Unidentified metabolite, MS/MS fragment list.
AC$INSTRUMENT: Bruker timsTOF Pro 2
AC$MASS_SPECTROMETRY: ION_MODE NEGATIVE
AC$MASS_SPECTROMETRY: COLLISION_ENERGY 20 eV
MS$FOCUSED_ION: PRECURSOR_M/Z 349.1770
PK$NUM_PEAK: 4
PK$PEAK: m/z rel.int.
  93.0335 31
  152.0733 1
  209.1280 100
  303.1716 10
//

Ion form [M+HCOO]-; neutral M computed as 349.1770 - 44.9982 = 304.1788.
Elemental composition C17H24N2O3 (+0.3 ppm, RDBE 7), picked from 15 formulas within 10 ppm.
My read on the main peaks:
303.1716 C17H23N2O3-, loss of formic acid from the adduct (CH2O2)
209.1280 C11H17N2O2-, loss of C7H8O3
93.0335 C6H5O-, loss of C12H20N2O4
Result: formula C17H24N2O3, SMILES CCNC(=O)C1(NC(=O)CCOc2ccccc2)CCCC1
